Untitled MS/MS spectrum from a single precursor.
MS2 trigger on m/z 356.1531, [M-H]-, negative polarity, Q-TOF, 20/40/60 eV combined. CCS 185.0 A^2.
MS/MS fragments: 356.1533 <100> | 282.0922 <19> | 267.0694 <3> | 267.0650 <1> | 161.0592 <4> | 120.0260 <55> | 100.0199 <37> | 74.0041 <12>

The [M-H]- assignment implies a neutral mass of 356.1531 + 1.0073 = 357.1604 Da.
10 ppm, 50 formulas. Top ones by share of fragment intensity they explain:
C18H20FN5O2 +0.8 ppm, 99%
C17H27NO5S -1.7 ppm, 99%
C13H21ClFN9 +3.2 ppm, 99%
C13H23N7O3S +5.8 ppm, 99%
Fragment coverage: C18H20FN5O2 equals C17H27NO5S. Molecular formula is C18H20FN5O2 (+0.8 ppm, RDBE 11).
Assign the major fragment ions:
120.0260 C7H3FN-, loss of C11H16N4O2
74.0041 C5N-, loss of C13H19FN4O2
Portions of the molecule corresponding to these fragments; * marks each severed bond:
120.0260 *c1ccc(F)c(C#N)c1
Our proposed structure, CN1CCOC(CNC(=O)c2ccc(F)c(C#N)c2)C1c1cncn1C, matches the formula C18H20FN5O2.
